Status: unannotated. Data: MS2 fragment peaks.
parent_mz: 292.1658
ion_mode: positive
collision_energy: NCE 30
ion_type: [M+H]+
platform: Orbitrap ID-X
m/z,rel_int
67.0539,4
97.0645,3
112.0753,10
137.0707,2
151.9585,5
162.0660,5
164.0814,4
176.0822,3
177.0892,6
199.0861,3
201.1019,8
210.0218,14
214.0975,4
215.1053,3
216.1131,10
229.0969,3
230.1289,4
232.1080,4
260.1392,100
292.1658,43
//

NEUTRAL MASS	291.1583
PRECURSOR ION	C15H22N3O3+
FRAGMENTS	260.1392 C14H18N3O2+, 232.1080 C12H14N3O2+, 230.1289 C13H16N3O+, 216.1131 C12H14N3O+, 201.1019 C12H13N2O+, 177.0892 C9H11N3O+, 162.0660 C8H8N3O+, 112.0753 C6H10NO+
NEUTRAL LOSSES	CH4O (methanol) to 260.1392
FORMULA	C15H21N3O3
RDBE	7
GROUPS	methoxy; aniline nitrogen; pyridine
SMILES	COC1(CNc2cc(C)nc3onc(C)c23)CCOCC1
